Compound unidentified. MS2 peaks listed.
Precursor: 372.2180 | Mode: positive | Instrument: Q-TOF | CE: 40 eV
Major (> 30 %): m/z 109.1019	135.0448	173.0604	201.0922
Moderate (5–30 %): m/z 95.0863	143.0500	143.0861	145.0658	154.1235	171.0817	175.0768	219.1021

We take [M+H]+, so the intact neutral weighs 372.2180 - 1.0073 = 371.2107 Da.
Q: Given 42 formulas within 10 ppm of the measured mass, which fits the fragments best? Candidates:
C22H29NO4 +2.9 ppm, 100%
C12H27F2N7O4 +3.9 ppm, 74%
C13H28F3N7S +7.6 ppm, 59%
C19H31ClFN3O -8.7 ppm, 80%
Chosen: C22H29NO4. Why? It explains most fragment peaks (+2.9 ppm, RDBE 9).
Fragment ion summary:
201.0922 C13H13O2+, loss of C9H17NO2
175.0768 C11H11O2+, loss of C11H19NO2
173.0604 C11H9O2+, loss of C11H21NO2
171.0817 C12H11O+, loss of C10H19NO3
135.0448 C8H7O2+, loss of C14H23NO2
109.1019 C8H13+, loss of C14H17NO4
95.0863 C7H11+, loss of C15H19NO4
Best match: O=C(CC1CC2CCC1C2)NCC1(c2ccc3c(c2)OCO3)CCOCC1 [C22H29NO4]
